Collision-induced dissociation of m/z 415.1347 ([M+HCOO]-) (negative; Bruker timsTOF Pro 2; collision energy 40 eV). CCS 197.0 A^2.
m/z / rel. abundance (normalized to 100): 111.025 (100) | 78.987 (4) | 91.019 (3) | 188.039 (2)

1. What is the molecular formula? C17H23FN2O4S
2. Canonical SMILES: CS(=O)(=O)CC1(CNC(=O)N2CCC(Oc3cccc(F)c3)C2)CC1
3. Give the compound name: 3-(3-fluorophenoxy)-N-{[1-(methanesulfonylmethyl)cyclopropyl]methyl}pyrrolidine-1-carboxamide
